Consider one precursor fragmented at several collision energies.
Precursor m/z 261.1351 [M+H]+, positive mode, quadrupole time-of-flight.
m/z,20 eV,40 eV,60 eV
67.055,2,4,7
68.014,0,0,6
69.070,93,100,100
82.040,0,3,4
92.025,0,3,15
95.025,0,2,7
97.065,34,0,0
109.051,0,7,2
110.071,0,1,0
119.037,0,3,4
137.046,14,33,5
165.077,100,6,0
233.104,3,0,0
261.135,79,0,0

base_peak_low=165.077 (C7H9N4O+); base_peak_high=69.070 (C5H9+)
1. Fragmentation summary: 165.077 C7H9N4O+, 137.046 C5H5N4O+, 69.070 C5H9+
2. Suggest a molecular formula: C13H16N4O2
3. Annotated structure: CCOc1cnc(-c2noc(C3CCCC3)n2)cn1
4. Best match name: 2-(5-cyclopentyl-1,2,4-oxadiazol-3-yl)-5-ethoxypyrazine
